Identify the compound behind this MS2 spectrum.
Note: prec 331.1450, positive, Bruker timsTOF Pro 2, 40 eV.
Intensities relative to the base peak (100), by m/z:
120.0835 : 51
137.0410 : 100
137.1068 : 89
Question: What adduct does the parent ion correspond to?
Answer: [M+H]+
Question: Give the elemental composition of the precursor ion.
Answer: C18H20FN2O3+
Question: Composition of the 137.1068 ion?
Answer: C8H13N2+
Question: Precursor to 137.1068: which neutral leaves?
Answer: C10H7FO3
Question: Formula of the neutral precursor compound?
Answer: C18H19FN2O3
Question: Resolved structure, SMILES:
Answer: CNC(=O)C(NCc1cc(F)cc2c1OCOC2)c1ccccc1
